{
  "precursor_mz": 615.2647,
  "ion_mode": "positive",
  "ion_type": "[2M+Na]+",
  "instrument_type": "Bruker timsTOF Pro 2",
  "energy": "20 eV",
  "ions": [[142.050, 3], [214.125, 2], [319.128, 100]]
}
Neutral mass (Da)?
296.1386
Based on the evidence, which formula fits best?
C15H16N6O
Give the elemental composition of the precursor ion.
C30H32N12NaO2+
Proposed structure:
COc1ccccc1CN(c1ccc2nnnn2n1)C1CC1
